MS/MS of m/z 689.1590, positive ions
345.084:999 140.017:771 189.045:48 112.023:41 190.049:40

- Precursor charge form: [2M+H]+
- Molecular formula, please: C16H16N4OS2
- What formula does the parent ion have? C32H33N8O2S4+
- Fragment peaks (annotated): 140.017 C6H6NOS+, 112.023 C5H6NS+
- Predicted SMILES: CC(NC(=O)CCc1cscn1)c1nc(-c2ccncc2)cs1
- What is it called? N-{1-[4-(pyridin-4-yl)-1,3-thiazol-2-yl]ethyl}-3-(1,3-thiazol-4-yl)propanamide
- Instrument: Bruker timsTOF Pro 2
- Collision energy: 40 eV
- Collision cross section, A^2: 262.1
